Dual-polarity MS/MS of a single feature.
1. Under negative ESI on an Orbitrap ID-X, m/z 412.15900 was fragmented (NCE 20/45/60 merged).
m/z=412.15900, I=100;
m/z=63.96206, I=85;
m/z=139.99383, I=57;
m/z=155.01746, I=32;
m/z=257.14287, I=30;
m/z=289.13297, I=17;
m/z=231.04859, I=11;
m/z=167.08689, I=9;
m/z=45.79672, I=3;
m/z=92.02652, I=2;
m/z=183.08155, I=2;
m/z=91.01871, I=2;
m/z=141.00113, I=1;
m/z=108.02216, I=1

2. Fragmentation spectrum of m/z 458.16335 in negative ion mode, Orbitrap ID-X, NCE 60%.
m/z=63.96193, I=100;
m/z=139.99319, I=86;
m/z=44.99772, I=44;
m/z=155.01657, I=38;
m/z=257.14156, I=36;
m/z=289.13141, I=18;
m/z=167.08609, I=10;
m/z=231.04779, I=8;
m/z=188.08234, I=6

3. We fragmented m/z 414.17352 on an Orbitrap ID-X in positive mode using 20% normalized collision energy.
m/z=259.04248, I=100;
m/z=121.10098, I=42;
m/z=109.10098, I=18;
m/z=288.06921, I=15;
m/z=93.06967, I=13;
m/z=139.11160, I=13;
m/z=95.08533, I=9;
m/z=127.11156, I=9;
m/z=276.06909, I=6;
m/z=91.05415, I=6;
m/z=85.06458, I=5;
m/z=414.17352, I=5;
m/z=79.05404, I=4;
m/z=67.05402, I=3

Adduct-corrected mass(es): 413.1663 from 412.15900 as [M-H]-, 413.1651 from 458.16335 as [M+HCOO]-, 413.1662 from 414.17352 as [M+H]+.
FORMULA: C23H27NO4S
FRAGMENTS: from the [M+HCOO]- precursor, 231.04779 C13H11O2S-, 155.01657 C7H7O2S-, 139.99319 C6H4O2S-, 63.96193 O2S-
SMILES: CC1(CNC(=O)c2cccc(S(=O)(=O)Cc3ccccc3)c2)CCOC1C1CC1
